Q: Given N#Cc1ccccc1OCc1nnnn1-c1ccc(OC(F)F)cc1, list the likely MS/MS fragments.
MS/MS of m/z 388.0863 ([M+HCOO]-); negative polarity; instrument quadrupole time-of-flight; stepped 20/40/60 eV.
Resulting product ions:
| m/z | Int. | Annotation |
| ----- | ----- | ----- |
| 115.032 | 32 |  |
| 118.028 | 22 |  |
| 118.030 | 100 | C7H4NO- |
| 118.035 | 16 |  |
| 145.039 | 7 |  |
| 183.037 | 71 |  |
CCS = 175.2
